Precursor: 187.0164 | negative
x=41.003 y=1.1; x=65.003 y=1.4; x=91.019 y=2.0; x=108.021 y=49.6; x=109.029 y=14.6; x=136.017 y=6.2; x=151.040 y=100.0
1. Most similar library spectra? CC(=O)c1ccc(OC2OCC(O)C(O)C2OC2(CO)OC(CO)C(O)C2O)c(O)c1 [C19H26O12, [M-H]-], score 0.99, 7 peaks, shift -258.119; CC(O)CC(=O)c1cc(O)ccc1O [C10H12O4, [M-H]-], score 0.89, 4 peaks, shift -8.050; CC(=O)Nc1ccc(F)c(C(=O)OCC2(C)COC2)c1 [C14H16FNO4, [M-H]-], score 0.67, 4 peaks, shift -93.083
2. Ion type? [M+Cl]-
3. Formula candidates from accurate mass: C6H10F2S (-0.8 ppm), C8H8O3 (-2.3 ppm), C3H9ClN4O (+3.4 ppm)
4. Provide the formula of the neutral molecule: C8H8O3
5. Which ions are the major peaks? 151.040 C8H7O3-, 109.029 C6H5O2-, 108.021 C6H4O2-
6. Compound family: Organooxygen compounds / Carbonyl compounds
7. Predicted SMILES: CC(=O)c1ccc(O)c(O)c1
8. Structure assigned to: 3',4'-Dihydroxyacetophenone
9. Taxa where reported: Picea obovata, Picea glauca
10. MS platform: Orbitrap ID-X, MSn scans merged into one pseudo-MS2
11. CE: stepped or merged NCE 15/20/40/60
